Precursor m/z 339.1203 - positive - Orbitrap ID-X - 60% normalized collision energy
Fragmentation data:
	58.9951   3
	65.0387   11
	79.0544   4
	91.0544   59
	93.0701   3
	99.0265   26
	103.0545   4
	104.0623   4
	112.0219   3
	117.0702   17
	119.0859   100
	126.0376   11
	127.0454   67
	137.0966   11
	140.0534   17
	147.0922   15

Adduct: [M+H]+
What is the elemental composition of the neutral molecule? C16H22N2O2S2
Proposed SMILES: c1(CCNS(=O)(=O)c2cc(C)c(C)cc2C)sc(C)nc1C
